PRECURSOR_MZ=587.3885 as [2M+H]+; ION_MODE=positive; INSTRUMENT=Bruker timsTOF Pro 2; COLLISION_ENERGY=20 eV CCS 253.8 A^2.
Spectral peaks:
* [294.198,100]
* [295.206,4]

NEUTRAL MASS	293.1903
FORMULA	C16H24FN3O
FRAGMENTS	294.198 C16H25FN3O+
